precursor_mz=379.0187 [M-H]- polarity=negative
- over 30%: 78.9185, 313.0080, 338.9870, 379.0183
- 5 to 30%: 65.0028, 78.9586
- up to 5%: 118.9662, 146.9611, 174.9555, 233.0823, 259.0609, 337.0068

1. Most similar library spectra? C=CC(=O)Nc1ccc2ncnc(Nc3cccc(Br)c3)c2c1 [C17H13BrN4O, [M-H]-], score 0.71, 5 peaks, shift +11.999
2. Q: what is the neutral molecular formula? C18H13BrN4O
3. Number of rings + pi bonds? 14
4. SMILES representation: CC#CC(=O)Nc1ccc2ncnc(Nc3cccc(Br)c3)c2c1
5. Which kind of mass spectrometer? Orbitrap ID-X, MSn scans merged into one pseudo-MS2
6. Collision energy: NCE 20/30/40/60 merged
